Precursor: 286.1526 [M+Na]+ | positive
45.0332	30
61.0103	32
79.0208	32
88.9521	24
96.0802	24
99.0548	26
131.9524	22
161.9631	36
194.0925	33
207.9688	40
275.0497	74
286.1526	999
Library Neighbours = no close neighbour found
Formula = C14H21N3O2
Precursor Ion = C14H21N3NaO2+
Fragments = 194.0925 C9H12N3O2+
Smiles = O=C(Nc1nnc(CC2CCCC2)o1)C1CCCC1
Instrument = Orbitrap ID-X
Collision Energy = NCE 20/30/60 merged
